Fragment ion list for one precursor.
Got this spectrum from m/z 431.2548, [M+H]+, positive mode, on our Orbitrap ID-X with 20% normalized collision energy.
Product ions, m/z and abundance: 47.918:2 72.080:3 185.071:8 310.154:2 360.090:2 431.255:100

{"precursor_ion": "C25H31N6O+", "formula": "C25H30N6O", "groups": "amide; benzene ring; pyrrolidine; pyrazole", "smiles": "Cc1c(C(=O)N2CC3CN(c4ccc(C(C)(C)C)nn4)CC3C2)cnn1-c1ccccc1"}
